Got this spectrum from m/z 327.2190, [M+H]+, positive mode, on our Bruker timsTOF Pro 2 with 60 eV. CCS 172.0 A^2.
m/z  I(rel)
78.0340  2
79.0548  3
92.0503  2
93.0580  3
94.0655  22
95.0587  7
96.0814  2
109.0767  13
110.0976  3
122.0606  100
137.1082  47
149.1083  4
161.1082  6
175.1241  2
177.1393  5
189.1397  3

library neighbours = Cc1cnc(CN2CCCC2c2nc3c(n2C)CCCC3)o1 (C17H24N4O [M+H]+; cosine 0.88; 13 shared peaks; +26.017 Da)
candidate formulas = C16H27FN4O2 (-0.2 ppm), C19H26N4O (+3.3 ppm), C9H24F2N10O (+4.5 ppm), C19H34S2 (+4.7 ppm), C18H30O5 (+7.4 ppm); 19 CHNOPSFCl formulas within 10 ppm
formula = C19H26N4O
precursor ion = C19H27N4O+
groups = methoxy; tertiary amine; pyridine; pyrrolidine; imidazole
name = 2-{1-[(6-methoxypyridin-3-yl)methyl]pyrrolidin-2-yl}-1-methyl-4,5,6,7-tetrahydro-1H-1,3-benzodiazole
smiles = COc1ccc(CN2CCCC2c2nc3c(n2C)CCCC3)cn1
